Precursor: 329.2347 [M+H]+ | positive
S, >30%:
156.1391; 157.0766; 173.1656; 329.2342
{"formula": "C19H28N4O", "smiles": "c1(-c2n[nH]cc2CNCC2CCN(CCOC)CC2)ccccc1", "name": "{[1-(2-methoxyethyl)piperidin-4-yl]methyl}[(3-phenyl-1H-pyrazol-4-yl)methyl]amine", "instrument": "Bruker timsTOF Pro 2", "collision_energy": "20 eV", "ccs": "174.7"}
